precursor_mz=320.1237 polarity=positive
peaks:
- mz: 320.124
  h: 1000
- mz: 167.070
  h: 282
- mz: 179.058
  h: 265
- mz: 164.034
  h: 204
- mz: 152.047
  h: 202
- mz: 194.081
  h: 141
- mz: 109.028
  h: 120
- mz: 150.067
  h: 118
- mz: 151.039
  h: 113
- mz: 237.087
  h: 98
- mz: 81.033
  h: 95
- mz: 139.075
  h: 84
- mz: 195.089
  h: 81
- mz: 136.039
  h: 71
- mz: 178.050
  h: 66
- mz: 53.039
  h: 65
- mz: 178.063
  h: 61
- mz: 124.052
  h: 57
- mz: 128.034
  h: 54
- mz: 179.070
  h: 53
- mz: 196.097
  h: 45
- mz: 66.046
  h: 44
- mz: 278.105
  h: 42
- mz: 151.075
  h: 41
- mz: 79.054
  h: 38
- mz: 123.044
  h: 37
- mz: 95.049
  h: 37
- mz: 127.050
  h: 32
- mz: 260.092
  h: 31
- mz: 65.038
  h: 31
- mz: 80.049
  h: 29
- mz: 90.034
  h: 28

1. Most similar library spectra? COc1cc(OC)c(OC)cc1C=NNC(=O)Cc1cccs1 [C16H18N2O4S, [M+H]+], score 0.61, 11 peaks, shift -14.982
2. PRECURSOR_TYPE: [M+H]+
3. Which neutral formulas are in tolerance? C15H17N3O5 (-1.2 ppm), C11H13F4N7 (-1.4 ppm), C9H18N7O4P (+2.0 ppm), C21H15F2N (-2.6 ppm), C15H20ClF2NO2 (+4.3 ppm); 22 CHNOPSFCl formulas within 5 ppm
4. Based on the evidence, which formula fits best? C15H17N3O5
5. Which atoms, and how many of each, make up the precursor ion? C15H18N3O5+
6. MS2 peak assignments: 237.087 C11H13N2O4+; 195.089 C10H13NO3+; 194.081 C10H12NO3+; 179.058 C9H9NO3+; 167.070 C9H11O3+; 151.039 C8H7O3+; 150.067 C9H10O2+; 139.075 C8H11O2+
7. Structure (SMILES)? COc1cc(OC)c(OC)cc1C=NNC(=O)c1cc(C)on1
8. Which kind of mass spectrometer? Orbitrap ID-X, MSn scans merged into one pseudo-MS2
9. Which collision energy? NCE 20/30/40/60 merged
